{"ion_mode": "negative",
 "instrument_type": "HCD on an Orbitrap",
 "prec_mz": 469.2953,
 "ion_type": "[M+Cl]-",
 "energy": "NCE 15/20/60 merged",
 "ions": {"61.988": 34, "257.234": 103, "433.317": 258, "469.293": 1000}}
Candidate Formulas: C24H42N4O3 (+0.5 ppm), C22H44F2N4S (+1.0 ppm), C17H42N10OS (-1.1 ppm), C23H47ClN2O3 (-3.7 ppm); 12 CHNOPSFCl formulas within 5 ppm
Formula: C24H42N4O3
Precursor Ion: C24H42ClN4O3-
Smiles: CCCC(=O)NC(Cc1ccc(O)cc1)C(=O)NCCCCCCCNCCCCN
Name: Philanthotoxin-74
